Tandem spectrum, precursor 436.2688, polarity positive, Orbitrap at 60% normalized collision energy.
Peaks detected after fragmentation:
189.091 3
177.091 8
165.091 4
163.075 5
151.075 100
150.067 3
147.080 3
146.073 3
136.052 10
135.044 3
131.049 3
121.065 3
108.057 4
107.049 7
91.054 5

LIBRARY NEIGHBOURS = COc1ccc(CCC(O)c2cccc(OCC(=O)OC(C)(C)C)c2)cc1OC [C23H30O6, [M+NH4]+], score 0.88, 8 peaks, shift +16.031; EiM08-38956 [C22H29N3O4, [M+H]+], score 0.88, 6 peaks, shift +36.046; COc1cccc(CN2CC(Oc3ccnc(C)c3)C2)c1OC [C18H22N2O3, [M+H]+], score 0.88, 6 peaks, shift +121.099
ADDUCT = [M+NH4]+
FORMULA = C24H34O6
FRAGMENTS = 177.091 C11H13O2+, 165.091 C10H13O2+, 163.075 C10H11O2+, 151.075 C9H11O2+, 136.052 C8H8O2+, 108.057 C7H8O+, 107.049 C7H7O+, 91.054 C7H7+
DIAGNOSTIC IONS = 121.065 = methoxybenzyl, 107.049 = hydroxybenzyl, 91.054 = benzyl/tropylium
CLASS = Lignans, neolignans and related compounds > Dibenzylbutane lignans
NP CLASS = Shikimates and Phenylpropanoids > Lignans
NAME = Phyllanthin
SMILES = COCC(Cc1ccc(OC)c(OC)c1)C(COC)Cc1ccc(OC)c(OC)c1
MAIN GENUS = Phyllanthus
